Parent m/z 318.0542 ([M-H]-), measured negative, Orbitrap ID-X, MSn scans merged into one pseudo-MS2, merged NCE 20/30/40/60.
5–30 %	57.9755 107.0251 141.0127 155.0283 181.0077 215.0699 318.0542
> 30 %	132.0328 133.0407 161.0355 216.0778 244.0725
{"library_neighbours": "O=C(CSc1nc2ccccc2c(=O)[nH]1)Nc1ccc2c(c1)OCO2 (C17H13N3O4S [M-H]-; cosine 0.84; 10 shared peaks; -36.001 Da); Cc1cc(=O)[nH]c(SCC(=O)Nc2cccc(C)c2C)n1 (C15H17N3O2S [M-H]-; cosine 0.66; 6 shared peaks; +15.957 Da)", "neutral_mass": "319.0627", "formula": "C14H13N3O4S", "fragments": "181.0077 C7H5N2O2S-, 155.0283 C6H7N2OS-, 141.0127 C5H5N2OS-, 107.0251 C5H3N2O-, 57.9755 CNS-", "groups": "amide; thioether; benzene ring; pyrimidine", "smiles": "Cc1cc(=O)nc(SCC(=O)Nc2ccc3c(c2)OCO3)[nH]1"}
